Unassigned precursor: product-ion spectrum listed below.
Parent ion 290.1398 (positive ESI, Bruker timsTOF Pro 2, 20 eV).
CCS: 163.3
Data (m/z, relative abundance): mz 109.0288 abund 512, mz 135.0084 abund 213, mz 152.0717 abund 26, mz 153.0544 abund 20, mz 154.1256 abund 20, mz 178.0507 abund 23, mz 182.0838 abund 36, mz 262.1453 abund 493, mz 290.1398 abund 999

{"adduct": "[M+H-NH3]+", "neutral_losses": "CO (carbon monoxide) to 262.1453", "formula": "C16H22N2O4", "smiles": "NC(=O)Cc1occc1C(=O)N1CCOCC(C2CCC2)C1"}
